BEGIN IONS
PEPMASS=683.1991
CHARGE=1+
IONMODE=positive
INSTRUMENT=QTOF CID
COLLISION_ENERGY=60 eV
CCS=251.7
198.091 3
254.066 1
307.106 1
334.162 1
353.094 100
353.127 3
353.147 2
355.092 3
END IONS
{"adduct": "[2M+Na]+", "formula": "C17H18N2O3S", "precursor_ion": "C34H36N4NaO6S2+", "smiles": "Cc1cccc(NC(=O)C2CSCN2C(=O)c2ccco2)c1C"}
